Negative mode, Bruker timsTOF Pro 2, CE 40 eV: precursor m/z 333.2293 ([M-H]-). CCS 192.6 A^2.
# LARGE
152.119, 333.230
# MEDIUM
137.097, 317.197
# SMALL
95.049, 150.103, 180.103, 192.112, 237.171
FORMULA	C18H30N4O2
FRAGMENTS	317.197 C17H25N4O2-; 152.119 C8H14N3-; 137.097 C9H13O-
SMILES	n1(C)nc(C(C)(C)C)cc1NC(=O)CN1CCOC2CCCCC21
